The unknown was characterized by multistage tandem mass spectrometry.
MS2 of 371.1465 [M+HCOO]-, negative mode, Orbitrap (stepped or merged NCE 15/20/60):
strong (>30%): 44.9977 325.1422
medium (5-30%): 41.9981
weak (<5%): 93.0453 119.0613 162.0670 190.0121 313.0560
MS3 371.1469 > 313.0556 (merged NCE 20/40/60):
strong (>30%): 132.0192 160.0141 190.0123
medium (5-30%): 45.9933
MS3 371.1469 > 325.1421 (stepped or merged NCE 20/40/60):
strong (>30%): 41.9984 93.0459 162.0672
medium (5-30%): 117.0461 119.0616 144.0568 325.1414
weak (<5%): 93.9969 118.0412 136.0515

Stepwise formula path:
C17H19N6O4- -(CH2O2)-> C16H17N6O2-
formula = C16H18N6O2
smiles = n1cccc(C(N)=O)c1N1CCN(C(=O)c2cncnc2C)CC1
